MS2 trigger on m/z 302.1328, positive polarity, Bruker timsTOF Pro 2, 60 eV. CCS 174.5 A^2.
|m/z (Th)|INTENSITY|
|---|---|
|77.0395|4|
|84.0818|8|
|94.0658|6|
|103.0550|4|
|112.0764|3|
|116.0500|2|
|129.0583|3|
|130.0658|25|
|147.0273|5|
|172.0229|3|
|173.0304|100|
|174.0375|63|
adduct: [M+H]+
formula: C16H19N3OS
fragments: 174.0375 C10H8NS+; 173.0304 C10H7NS+; 130.0658 C9H8N+
diagnostic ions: 84.0818 = tetrahydropyridinium (piperidine type); 77.0395 = phenyl
smiles: O=C(NC(c1ccccc1)c1nccs1)C1CCNCC1
